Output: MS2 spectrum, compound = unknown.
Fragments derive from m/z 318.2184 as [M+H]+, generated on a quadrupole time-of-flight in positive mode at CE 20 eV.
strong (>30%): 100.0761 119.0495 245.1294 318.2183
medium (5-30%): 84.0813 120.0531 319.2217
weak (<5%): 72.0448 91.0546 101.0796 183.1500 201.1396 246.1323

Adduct [M+H]+ -> M = 318.2184 - 1.0073 = 317.2111 Da
12 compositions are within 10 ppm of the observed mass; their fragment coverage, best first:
C18H27N3O2 +2.5 ppm, 93%
C15H28FN3O3 -1.1 ppm, 44%
C11H24FN9O +7.4 ppm, 44%
C15H31N3O2S -8.1 ppm, 42%
C16H32NO3P -2.7 ppm, 41%
With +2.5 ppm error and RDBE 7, C18H27N3O2 fits the fragments better than the alternatives.
Product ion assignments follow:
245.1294 C14H17N2O2+, loss of diethylamine (C4H11N)
119.0495 C8H7O+, loss of C10H21N3O
100.0761 C5H10NO+, loss of C13H18N2O
84.0813 C5H10N+, loss of C13H18N2O2; tetrahydropyridinium (piperidine type)
72.0448 C3H6NO+, loss of C15H22N2O
Our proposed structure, CCN(CC)C(=O)N1CCC(NC(=O)c2ccccc2C)CC1, matches the formula C18H27N3O2.
